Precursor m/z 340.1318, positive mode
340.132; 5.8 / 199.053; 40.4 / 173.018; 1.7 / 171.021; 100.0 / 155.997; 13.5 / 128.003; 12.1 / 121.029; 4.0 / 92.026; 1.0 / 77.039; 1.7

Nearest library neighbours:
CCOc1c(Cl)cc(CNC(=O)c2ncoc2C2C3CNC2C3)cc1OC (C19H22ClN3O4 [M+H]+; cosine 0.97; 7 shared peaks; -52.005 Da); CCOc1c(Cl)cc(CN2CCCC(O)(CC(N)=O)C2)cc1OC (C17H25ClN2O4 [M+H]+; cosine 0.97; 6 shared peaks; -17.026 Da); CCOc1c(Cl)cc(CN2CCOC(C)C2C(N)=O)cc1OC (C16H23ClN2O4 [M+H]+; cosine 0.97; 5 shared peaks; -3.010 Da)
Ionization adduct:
[M+H]+
What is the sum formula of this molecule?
C17H22ClNO4
Which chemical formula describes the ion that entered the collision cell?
C17H23ClNO4+
Major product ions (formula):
199.053 C10H12ClO2+, 171.021 C8H8ClO2+, 155.997 C7H5ClO2+, 128.003 C6H5ClO+, 121.029 C7H5O2+
Q: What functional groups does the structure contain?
amide; methoxy; benzene ring; aryl chloride
Candidate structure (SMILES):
CCOc1c(Cl)cc(CNC(=O)C2CC23CCOC3)cc1OC
Instrument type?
Bruker timsTOF Pro 2
Collision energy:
20/40/60 eV combined
CCS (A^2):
187.0
